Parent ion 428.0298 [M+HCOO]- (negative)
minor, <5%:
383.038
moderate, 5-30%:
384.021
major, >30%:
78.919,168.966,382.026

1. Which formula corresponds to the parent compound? C17H16BrF2NO2
2. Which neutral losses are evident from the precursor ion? CH2O2 (formic acid from the adduct) to 382.026
3. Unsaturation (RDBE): 9
4. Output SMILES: CC(NC(=O)Cc1ccc(Br)cc1)c1cccc(OC(F)F)c1
5. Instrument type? Bruker timsTOF Pro 2
6. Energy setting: 20/40/60 eV combined
7. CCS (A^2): 187.2
